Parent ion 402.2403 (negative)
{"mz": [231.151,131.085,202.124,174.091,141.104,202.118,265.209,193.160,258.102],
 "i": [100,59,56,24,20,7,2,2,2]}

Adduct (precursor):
[M+HCOO]-
Proposed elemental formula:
C21H31N3O2
Parent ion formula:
C22H32N3O4-
Degrees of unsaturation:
8
Can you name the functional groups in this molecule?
amide, urea, benzene ring
SMILES:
O=C(CCNC(=O)NC1CCCCC1)NCC1(c2ccccc2)CCC1
Instrument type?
Bruker timsTOF Pro 2
CE:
60 eV
CCS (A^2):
200.9
